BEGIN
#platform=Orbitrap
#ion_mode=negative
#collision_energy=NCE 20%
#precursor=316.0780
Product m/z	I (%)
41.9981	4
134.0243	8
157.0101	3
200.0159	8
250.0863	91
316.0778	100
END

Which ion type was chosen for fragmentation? [M-H]-
Possible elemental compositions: C7H20ClN7OS2 (-2.1 ppm), C7H11F4N7O3 (-2.1 ppm), C14H18Cl2FN3 (-2.9 ppm), C17H13F2NO3 (-3.4 ppm); 31 CHNOPSFCl formulas within 5 ppm
Assigned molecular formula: C17H13F2NO3
Can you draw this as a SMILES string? N(C(=O)c1ccc2c(c1)OC(F)(F)O2)C1Cc2ccccc2C1
